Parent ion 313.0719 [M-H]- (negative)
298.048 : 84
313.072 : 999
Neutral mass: 314.0790. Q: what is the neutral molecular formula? C17H14O6. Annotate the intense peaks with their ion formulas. 298.048 C16H10O6-. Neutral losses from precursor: CH3 (a methyl radical) to 298.048. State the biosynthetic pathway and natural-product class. Shikimates and Phenylpropanoids; Flavonoids. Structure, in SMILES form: O=c1cc(-c2ccc(O)c(OC)c2)oc2cc(OC)cc(O)c12. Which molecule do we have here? Velutin. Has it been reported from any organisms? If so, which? Lethedon tannensis, Artemisia gmelinii and 12 more. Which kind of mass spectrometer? Orbitrap ID-X. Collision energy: NCE 20.
